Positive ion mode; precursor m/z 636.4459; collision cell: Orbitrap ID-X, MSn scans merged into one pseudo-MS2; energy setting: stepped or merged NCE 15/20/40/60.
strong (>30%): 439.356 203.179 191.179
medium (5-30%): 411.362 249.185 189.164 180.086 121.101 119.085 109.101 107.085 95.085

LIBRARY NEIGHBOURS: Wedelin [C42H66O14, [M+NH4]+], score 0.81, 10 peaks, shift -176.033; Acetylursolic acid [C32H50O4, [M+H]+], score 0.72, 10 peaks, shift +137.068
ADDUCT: [M+NH4]+
FORMULA: C36H58O8
NP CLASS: Terpenoids; Triterpenoids; Oleanane triterpenoids
GROUPS: ester, alcohol, glycoside
SMILES: CC1(C)CCC2(C(=O)OC3OC(CO)C(O)C(O)C3O)CCC3(C)C(=CCC4C5(C)CCC(O)C(C)(C)C5CCC43C)C2C1
REPORTED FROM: Panax japonicus, Hemsleya macrosperma, Hemsleya graciliflora, Hemsleya chinensis and others
